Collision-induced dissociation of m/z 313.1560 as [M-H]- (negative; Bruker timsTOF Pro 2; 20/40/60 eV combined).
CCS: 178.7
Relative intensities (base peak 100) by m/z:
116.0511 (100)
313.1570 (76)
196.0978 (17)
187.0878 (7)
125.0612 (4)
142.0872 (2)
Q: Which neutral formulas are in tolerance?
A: C18H22N2O3 (+0.7 ppm), C16H24F2N2S (+1.4 ppm), C11H19FN8O2 (+5.7 ppm), C10H27ClN6OS (-7.3 ppm), C14H18N8O (+9.3 ppm); 37 CHNOPSFCl formulas within 10 ppm
Q: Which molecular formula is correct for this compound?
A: C18H22N2O3
Q: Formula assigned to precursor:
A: C18H21N2O3-
Q: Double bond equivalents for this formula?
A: 9
Q: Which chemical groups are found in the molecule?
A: carboxylic acid; amide; benzene ring; indole
Q: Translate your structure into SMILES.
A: O=C(CCn1ccc2ccccc21)NC1CCC(C(=O)O)CC1
Q: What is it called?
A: 4-[3-(1H-indol-1-yl)propanamido]cyclohexane-1-carboxylic acid
